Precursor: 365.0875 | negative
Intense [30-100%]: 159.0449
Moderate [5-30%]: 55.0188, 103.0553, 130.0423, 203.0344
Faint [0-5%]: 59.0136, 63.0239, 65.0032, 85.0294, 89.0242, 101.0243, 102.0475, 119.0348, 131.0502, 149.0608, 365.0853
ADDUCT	[M-H]-
CANDIDATE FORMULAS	C15H20F2O6S (-0.2 ppm), C17H18O9 (-0.8 ppm), C14H19FO10 (-4.0 ppm); 70 CHNOPSFCl formulas within 5 ppm
FORMULA	C17H18O9
PRECURSOR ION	C17H17O9-
FRAGMENTS	203.0344 C11H7O4-; 159.0449 C10H7O2-; 131.0502 C9H7O-; 130.0423 C9H6O-; 103.0553 C8H7-; 102.0475 C8H6-; 55.0188 C3H3O-
CLASS	Organic oxygen compounds > Organooxygen compounds > Carbohydrates and carbohydrate conjugates
GROUPS	carboxylic acid, alcohol, glycoside, benzene ring, furan
SMILES	O=C(O)C=Cc1ccc2occc2c1OC1OC(CO)C(O)C(O)C1O
INSTRUMENT	Orbitrap ID-X, MSn scans merged into one pseudo-MS2
COLLISION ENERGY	stepped or merged NCE 15/20/40/60
